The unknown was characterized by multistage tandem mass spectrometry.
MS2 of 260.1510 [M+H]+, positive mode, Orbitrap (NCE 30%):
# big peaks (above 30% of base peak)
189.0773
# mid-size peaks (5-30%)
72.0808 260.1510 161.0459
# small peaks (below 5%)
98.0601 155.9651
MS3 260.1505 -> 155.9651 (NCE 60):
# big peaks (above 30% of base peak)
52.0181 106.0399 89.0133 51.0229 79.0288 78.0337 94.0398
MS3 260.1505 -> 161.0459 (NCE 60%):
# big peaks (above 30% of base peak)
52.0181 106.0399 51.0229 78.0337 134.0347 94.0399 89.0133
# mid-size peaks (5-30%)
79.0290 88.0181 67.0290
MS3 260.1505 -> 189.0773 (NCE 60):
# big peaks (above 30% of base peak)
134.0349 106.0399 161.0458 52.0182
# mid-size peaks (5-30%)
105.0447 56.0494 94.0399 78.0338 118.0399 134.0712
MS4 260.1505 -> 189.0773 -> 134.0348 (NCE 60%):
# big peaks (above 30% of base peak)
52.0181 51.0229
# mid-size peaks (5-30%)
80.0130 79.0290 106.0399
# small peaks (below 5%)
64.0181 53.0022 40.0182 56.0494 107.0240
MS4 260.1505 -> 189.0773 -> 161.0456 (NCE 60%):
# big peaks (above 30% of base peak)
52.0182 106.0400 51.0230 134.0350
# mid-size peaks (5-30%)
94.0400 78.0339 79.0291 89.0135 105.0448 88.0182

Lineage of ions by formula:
C13H18N5O+ -(C6H13N)-> C7H5N4O+
C13H18N5O+ -(C4H9N)-> C9H9N4O+ -(C3H5N)-> C6H4N3O+
C13H18N5O+ -(C4H9N)-> C9H9N4O+ -(C2H4)-> C7H5N4O+
Question: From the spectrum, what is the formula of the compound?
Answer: C13H17N5O
Question: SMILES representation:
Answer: CCn1cc(-c2[nH]ncc2C(=O)N2CCCC2)cn1
